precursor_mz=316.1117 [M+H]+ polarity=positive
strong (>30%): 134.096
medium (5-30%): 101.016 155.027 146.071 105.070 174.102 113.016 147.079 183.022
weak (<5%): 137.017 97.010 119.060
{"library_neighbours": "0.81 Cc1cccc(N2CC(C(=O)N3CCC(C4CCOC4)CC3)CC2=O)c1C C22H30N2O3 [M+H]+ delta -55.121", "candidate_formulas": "C10H16F3N3O5 (+0.7 ppm), C16H17N3O2S (+0.9 ppm), C14H22NO3PS (-4.4 ppm); 24 CHNOPSFCl formulas within 5 ppm", "formula": "C16H17N3O2S", "smiles": "C1(=O)CC(C(=O)Nc2nccs2)CN1c1ccc(C)cc1C", "instrument": "Orbitrap ID-X", "collision_energy": "60% (normalized)"}
